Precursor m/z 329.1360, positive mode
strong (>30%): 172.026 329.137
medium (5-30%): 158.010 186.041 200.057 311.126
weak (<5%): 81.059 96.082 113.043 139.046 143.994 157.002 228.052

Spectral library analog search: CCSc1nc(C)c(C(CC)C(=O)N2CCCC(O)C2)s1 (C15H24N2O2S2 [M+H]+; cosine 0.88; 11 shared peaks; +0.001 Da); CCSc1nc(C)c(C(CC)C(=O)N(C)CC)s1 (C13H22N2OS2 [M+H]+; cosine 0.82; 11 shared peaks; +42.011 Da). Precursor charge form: [M+H]+. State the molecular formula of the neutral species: C15H24N2O2S2. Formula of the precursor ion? C15H25N2O2S2+. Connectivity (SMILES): CCSc1nc(C)c(C(CC)C(=O)NCC(O)C2CC2)s1. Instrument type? Bruker timsTOF Pro 2. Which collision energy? 20/40/60 eV combined. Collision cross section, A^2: 184.6.
